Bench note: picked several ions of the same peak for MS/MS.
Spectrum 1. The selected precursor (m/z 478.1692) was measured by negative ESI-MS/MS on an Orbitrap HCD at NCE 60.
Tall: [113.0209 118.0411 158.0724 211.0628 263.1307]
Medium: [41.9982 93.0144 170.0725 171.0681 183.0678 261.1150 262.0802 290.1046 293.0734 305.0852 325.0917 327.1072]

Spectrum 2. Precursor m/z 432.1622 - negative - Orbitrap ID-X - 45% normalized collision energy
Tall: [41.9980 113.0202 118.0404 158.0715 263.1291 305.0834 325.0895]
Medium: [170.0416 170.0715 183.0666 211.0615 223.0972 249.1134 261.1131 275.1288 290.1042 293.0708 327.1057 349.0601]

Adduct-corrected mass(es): 433.1710 from 478.1692 as [M+HCOO]-; 433.1695 from 432.1622 as [M-H]-.
FORMULA	C24H21F2N5O
FRAGMENTS	from the [M-H]- precursor, 263.1291 C16H15N4-; 158.0715 C9H8N3-; 118.0404 C6H4N3-; 113.0202 C6H3F2-; 41.9980 CNO-
SMILES	O=C(c1cc(F)ccc1F)N1CCC2(C1)Nc1cccnc1N=C2NCc1ccccc1
